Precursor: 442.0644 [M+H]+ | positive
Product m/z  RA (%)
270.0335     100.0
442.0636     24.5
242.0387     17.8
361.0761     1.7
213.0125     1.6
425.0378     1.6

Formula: C19H15N5O4S2
Formula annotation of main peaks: 270.0335 C13H8N3O2S+, 242.0387 C12H8N3OS+
Rings/DBs: 15
What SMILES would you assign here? c1cccc(-c2nsc3c(=O)n(CC(=O)Nc4cccc(S(N)(=O)=O)c4)cnc23)c1
Instrument: Bruker timsTOF Pro 2
Energy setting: 20 eV
CCS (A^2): 202.5
